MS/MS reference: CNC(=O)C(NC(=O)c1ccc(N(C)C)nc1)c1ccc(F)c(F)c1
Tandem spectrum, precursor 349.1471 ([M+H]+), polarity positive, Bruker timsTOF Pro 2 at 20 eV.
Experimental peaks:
149.072 <47> "C8H9N2O+", 290.110 <77> "C15H14F2N3O+", 318.105 <8> "C16H14F2N3O2+", 349.148 <100> "C17H19F2N4O2+"
